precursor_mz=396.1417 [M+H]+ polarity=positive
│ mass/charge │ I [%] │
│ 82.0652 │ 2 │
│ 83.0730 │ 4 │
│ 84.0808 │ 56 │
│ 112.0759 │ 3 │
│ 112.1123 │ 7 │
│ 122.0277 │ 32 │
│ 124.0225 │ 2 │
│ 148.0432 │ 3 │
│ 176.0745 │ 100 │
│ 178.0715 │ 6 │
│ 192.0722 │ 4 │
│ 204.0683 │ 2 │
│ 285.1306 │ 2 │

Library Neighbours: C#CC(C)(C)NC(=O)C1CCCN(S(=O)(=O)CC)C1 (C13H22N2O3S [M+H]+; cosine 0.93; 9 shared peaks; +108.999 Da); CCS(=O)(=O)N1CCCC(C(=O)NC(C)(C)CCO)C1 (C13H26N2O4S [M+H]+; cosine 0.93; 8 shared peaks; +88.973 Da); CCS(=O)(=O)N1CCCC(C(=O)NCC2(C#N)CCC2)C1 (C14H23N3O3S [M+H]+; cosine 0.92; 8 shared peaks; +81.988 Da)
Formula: C18H25N3O3S2
Fragments: 176.0745 C7H14NO2S+, 122.0277 C3H8NO2S+, 84.0808 C5H10N+
Smiles: CCS(=O)(=O)N1CCCC(C(=O)Nc2sc3c(c2C#N)CCCCC3)C1
Instrument: Bruker timsTOF Pro 2
Collision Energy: 40 eV
Ccs: 193.0
